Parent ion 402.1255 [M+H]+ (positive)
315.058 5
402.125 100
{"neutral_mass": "401.1187", "candidate_formulas": "C17H30Cl2FNS2 (+0.4 ppm), C16H21F5NO3P (+0.8 ppm), C20H17F2N3O4 (-1.2 ppm), C13H22F6NO4P (-2.1 ppm), C11H20FN5O10 (-3.0 ppm); 81 CHNOPSFCl formulas within 5 ppm", "formula": "C20H17F2N3O4", "precursor_ion": "C20H18F2N3O4+", "fragments": "315.058 C16H9F2N2O3+", "name": "METHYL 3-(3,5-DIFLUOROPHENYL)-2-(MORPHOLIN-4-YL)-4-OXO-3,4-DIHYDROQUINAZOLINE-7-CARBOXYLATE", "smiles": "COC(=O)c1ccc2c(=O)n(-c3cc(F)cc(F)c3)c(N3CCOCC3)nc2c1", "instrument": "Orbitrap ID-X", "collision_energy": "NCE 20%"}
